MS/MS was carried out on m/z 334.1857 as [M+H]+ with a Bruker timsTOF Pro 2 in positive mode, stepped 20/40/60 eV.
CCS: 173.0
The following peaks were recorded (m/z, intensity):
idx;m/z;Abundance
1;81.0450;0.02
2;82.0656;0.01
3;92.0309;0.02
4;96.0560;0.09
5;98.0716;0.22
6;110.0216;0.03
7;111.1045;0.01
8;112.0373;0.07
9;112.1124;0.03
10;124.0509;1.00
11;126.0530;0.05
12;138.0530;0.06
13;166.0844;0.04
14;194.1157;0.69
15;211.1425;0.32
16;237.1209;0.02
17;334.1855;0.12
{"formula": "C14H22F3N5O", "smiles": "Cn1ccc(NC(=O)NCCC2CCN(CC(F)(F)F)CC2)n1"}
